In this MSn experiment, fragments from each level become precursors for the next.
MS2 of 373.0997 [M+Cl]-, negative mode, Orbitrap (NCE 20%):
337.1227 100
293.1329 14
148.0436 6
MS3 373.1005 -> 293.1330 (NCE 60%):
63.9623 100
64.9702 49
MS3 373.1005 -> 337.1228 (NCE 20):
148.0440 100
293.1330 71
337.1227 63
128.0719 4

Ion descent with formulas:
C16H22ClN2O4S- -(CHClO2)-> C15H21N2O2S-
C16H22ClN2O4S- -(ClH)-> C16H21N2O4S-
FORMULA: C16H22N2O4S
SMILES: C(c1ccccc1)N(C1CC1)S(=O)(=O)N1CCCC(C(=O)O)C1
